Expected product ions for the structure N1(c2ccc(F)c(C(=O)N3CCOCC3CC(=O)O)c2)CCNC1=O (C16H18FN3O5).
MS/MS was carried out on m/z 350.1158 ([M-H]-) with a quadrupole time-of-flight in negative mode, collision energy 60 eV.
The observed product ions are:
179.0624 (15, C9H8FN2O-), 159.0566 (100, C9H7N2O-), 136.0575 (7, C8H7FN-), 134.0410 (12, C8H5FN-), 131.0623 (3), 116.0511 (17, C8H6N-), 111.0359 (13), 90.0350 (4, C6H4N-)
